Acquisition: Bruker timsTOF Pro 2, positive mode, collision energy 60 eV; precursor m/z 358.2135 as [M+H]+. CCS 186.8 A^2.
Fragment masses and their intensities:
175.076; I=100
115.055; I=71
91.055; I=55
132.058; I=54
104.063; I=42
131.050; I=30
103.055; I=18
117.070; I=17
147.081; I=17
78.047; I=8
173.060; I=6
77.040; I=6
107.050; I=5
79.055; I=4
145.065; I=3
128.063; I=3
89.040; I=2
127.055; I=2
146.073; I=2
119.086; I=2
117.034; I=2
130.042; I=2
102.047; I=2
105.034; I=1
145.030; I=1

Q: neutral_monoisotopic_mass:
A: 357.2052
Q: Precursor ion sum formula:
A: C20H28N3O3+
Q: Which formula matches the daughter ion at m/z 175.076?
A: C11H11O2+
Q: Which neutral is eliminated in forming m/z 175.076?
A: C9H17N3O
Q: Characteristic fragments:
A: 91.055 = benzyl/tropylium, 77.040 = phenyl
Q: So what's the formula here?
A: C20H27N3O3
Q: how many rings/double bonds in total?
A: 9
Q: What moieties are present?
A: amide, methoxy, urea, benzene ring, piperidine
Q: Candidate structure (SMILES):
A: COc1ccc(C(=O)N2CCC3C(C2)NC(=O)N3C(C)C)cc1C1CC1
